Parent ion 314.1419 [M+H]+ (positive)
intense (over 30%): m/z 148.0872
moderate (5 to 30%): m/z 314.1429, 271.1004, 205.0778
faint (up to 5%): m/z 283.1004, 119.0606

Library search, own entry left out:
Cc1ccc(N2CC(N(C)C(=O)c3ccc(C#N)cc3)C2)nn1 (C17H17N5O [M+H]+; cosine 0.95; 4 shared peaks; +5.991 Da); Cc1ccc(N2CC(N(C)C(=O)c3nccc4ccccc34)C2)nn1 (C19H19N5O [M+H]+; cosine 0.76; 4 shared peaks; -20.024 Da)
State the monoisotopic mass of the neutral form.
313.1339
Composition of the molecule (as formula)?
C16H16FN5O
Assign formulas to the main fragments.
205.0778 C11H10FN2O+; 148.0872 C8H10N3+
DBE:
11
Which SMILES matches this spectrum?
Cc1ccc(N2CC(N(C)c3nc4ccc(F)cc4o3)C2)nn1
Instrument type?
Orbitrap ID-X
Collision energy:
NCE 30%
